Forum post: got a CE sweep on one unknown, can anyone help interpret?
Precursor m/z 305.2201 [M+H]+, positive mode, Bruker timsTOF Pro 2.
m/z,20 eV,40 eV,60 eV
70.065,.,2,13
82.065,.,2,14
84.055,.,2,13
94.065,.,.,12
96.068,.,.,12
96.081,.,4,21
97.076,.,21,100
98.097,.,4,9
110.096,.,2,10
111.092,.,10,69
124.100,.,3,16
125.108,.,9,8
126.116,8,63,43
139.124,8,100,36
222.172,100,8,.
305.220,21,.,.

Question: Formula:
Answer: C14H24N8
Question: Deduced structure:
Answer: CC1CN(Cc2ncnn2C)CC(C)N1Cc1ncnn1C
